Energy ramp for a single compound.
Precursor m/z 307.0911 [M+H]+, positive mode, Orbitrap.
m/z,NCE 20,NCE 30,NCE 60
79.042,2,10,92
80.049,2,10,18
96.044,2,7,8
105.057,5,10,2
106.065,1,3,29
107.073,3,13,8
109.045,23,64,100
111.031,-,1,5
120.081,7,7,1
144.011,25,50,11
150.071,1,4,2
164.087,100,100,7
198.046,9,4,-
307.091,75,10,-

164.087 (C10H11FN+) dominates at low energy and 109.045 (C7H6F+) at high energy.
FORMULA: C15H15FN2O2S
SMILES: O=S(=O)(c1cccnc1)N(Cc1ccc(F)cc1)C1CC1
